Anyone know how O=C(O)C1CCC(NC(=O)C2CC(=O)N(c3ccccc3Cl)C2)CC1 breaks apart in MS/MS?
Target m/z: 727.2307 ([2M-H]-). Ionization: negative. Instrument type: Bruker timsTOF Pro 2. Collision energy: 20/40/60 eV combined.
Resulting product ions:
```text
- 99.0081 <0.04>
- 111.0093 <0.03>
- 224.0926 <0.12>
- 236.0928 <0.08>
- 363.1114 <1.00>
```
